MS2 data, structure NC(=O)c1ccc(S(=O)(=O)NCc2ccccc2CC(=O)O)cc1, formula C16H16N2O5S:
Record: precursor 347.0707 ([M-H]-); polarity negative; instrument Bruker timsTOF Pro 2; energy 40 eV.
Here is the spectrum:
92.051 195 C6H6N-
117.045 39
135.056 954
199.018 999 C7H7N2O3S-
303.082 29 C15H15N2O3S-
